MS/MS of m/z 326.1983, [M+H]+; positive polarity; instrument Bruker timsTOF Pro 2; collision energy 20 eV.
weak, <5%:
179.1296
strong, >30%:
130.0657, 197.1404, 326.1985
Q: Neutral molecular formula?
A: C18H23N5O
Q: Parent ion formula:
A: C18H24N5O+
Q: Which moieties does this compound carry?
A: alcohol; tertiary amine; benzene ring; indole; piperidine
Q: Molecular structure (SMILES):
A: Cn1cnnc1CC1(O)CCCN(Cc2cccc3[nH]ccc23)C1
